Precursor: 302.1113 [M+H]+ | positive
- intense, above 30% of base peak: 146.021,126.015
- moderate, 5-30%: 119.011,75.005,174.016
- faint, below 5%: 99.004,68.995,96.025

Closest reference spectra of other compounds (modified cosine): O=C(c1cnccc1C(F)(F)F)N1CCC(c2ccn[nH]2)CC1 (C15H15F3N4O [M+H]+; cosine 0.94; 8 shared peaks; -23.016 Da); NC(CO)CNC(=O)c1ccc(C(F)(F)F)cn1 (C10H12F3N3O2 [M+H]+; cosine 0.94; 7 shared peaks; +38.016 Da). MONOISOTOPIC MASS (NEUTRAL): 301.1038. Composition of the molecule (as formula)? C13H14F3N3O2. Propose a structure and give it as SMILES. CC1NC(=O)CCC1NC(=O)c1cncc(C(F)(F)F)c1. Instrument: Bruker timsTOF Pro 2. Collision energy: 60 eV. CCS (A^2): 172.9.
